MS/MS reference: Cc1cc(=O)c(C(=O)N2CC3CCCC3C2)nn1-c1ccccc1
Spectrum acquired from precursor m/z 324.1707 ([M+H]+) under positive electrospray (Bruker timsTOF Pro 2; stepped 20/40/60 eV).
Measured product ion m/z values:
324.1717 (100) C19H22N3O2+; 185.0715 (74) C11H9N2O+; 142.0531 (30) C9H6N2+; 213.0662 (10) C12H9N2O2+; 116.0498 (9); 130.0656 (8); 89.0386 (7); 110.0968 (5) C7H12N+; 215.0817 (5) C12H11N2O2+; 187.0859 (5) C11H11N2O+; 77.0385 (3) C6H5+; 156.0682 (3) C10H8N2+; 103.0547 (3); 118.0656 (3) C8H8N+; 155.0613 (2) C10H7N2+; 115.0421 (2)
CCS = 176.9
